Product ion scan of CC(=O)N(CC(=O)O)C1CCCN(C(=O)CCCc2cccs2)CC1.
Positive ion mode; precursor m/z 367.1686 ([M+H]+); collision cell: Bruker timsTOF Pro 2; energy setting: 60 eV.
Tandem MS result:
# w (below 5%)
77.039, 79.054, 81.070, 96.081
# m (5-30%)
91.055, 111.027, 125.043, 135.027, 153.038
# s (above 30% of base peak)
97.011, 98.097
CCS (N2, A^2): 183.8
